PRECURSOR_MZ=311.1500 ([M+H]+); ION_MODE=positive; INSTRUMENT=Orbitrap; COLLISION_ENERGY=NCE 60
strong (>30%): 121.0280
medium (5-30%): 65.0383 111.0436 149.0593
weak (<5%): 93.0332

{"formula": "C17H18N4O2", "smiles": "CCOc1ccc(C(=O)Nc2nc3cccnc3n2CC)cc1"}
